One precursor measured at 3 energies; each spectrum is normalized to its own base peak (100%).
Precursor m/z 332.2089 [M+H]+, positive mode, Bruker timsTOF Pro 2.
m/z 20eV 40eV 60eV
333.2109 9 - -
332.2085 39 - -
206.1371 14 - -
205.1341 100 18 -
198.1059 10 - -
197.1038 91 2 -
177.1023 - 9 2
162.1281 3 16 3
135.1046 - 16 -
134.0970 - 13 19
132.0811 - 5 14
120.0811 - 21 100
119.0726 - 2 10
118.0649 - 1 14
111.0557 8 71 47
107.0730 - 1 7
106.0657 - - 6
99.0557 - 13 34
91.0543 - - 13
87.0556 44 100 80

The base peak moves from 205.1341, C12H17N2O+, at the lowest energy to 120.0811, C8H10N+, at the highest.
FORMULA: C17H25N5O2
SMILES: CCN(CCNC(=O)NCCc1nc(C)no1)c1ccccc1C
